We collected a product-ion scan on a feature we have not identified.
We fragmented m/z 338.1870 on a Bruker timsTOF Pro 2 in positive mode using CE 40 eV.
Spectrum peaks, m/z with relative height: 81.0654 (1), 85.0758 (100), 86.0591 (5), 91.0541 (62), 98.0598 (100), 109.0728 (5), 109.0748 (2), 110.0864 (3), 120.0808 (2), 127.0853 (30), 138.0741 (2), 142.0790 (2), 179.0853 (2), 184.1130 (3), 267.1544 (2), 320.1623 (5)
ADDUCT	[M+H]+
PRECURSOR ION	C20H24N3O2+
FRAGMENTS	127.0853 C6H11N2O+, 98.0598 C5H8NO+, 91.0541 C7H7+, 86.0591 C4H8NO+, 85.0758 C4H9N2+
DIAGNOSTIC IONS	91.0541 = benzyl/tropylium
FORMULA	C20H23N3O2
GROUPS	amide; lactam; tertiary amine; benzene ring
SMILES	C1(=O)CCN(CC(=O)N(Cc2ccccc2)c2ccccc2)CCN1
